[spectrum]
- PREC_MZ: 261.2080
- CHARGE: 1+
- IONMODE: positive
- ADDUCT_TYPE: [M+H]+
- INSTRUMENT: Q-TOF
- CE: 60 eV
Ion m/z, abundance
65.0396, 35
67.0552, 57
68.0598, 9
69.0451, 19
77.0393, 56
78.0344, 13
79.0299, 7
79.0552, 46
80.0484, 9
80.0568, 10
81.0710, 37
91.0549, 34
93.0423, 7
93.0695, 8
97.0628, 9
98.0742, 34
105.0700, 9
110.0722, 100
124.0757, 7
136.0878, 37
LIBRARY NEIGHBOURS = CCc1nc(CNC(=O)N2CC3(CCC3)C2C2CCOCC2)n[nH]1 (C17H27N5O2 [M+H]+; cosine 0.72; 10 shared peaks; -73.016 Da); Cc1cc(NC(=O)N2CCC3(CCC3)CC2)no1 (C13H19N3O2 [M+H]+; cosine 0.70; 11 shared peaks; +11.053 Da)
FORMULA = C15H24N4
GROUPS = secondary amine
SMILES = Cc1nnc2n1CC(NC(C)C1CC1C1CC1)CC2
